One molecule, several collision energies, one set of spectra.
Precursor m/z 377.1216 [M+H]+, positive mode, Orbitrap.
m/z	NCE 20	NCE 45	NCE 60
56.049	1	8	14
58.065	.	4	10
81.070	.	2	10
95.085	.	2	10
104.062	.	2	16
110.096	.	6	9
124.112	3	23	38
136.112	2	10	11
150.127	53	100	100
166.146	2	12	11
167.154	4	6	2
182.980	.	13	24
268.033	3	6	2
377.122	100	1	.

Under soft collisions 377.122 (C19H26BrN2O+) leads; under hard collisions 150.127 (C10H16N+) leads.
Which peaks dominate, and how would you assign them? 182.980 C8H8Br+; 166.146 C10H18N2+; 150.127 C10H16N+; 136.112 C9H14N+; 124.112 C8H14N+; 104.062 C8H8+; 81.070 C6H9+; 58.065 C3H8N+. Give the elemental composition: C19H25BrN2O. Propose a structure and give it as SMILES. O=C(CCc1ccccc1Br)N1CC(N2CC3CCCC3C2)C1.
